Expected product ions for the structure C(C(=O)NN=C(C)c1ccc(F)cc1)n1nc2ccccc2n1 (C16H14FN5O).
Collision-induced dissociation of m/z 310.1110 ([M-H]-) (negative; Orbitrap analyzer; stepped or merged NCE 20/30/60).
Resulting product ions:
- intense, over 30%: 310.1101 [C16H13FN5O-], 118.0404 [C6H4N3-]
- moderate, 5 to 30%: 226.1028, 189.0460, 177.0461, 92.0500
- faint, up to 5%: 90.0343, 41.9980 [CNO-]
